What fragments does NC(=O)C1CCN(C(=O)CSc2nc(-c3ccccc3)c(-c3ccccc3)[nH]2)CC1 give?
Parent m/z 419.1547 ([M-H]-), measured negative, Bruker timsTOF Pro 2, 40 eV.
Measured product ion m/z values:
s (> 30 %): [249.050 [C15H9N2S-] 250.057 [C15H10N2S-] 263.065 [C16H11N2S-] 291.060 [C17H11N2OS-]]
Collision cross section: 198.5
